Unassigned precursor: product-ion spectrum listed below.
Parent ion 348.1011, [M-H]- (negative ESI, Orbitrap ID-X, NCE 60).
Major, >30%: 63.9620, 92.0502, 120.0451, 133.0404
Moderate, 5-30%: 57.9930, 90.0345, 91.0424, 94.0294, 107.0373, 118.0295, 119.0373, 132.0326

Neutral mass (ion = [M-H]-): 348.1011 + 1.0073 = 349.1084 Da.
Of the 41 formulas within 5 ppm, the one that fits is C16H19N3O4S (-3.6 ppm, RDBE 9).
Subformula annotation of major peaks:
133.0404 C7H5N2O-, loss of C9H13NO3S
120.0451 C7H6NO-, loss of C9H12N2O3S
92.0502 C6H6N-, loss of C10H12N2O4S
90.0345 C6H4N-, loss of C10H14N2O4S
63.9620 O2S-, loss of C16H18N3O2
Likely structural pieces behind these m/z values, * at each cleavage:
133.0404 *NC(=O)C=Cc1ccn(*)c1
120.0451 *C(=O)C=Cc1ccn(*)c1
92.0502 *C=Cc1ccn(*)c1
90.0345 *C=Cc1ccn(*)c1
Class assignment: Benzenesulfonamides
Which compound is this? Resminostat, C16H19N3O4S, SMILES CN(C)Cc1ccc(S(=O)(=O)n2ccc(C=CC(=O)NO)c2)cc1.
